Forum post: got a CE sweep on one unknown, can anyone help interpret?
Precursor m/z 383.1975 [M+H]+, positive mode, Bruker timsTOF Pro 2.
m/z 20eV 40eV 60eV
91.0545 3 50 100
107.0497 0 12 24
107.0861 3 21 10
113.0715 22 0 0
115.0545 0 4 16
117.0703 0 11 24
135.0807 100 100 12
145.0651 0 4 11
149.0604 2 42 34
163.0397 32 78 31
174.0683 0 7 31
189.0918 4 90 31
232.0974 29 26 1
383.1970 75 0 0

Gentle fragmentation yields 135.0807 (C9H11O+) as the main ion, while stronger fragmentation makes 91.0545 (C7H7+) the main ion.
For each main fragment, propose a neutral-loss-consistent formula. 232.0974 C13H14NO3+; 189.0918 C12H13O2+; 174.0683 C11H10O2+; 149.0604 C9H9O2+; 145.0651 C10H9O+; 135.0807 C9H11O+; 117.0703 C9H9+; 115.0545 C9H7+. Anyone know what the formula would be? C22H26N2O4. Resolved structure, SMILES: CCOc1ccccc1CNC(=O)N1CCCC1c1cccc2c1OCCO2. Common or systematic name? 2-(2,3-dihydro-1,4-benzodioxin-5-yl)-N-[(2-ethoxyphenyl)methyl]pyrrolidine-1-carboxamide.
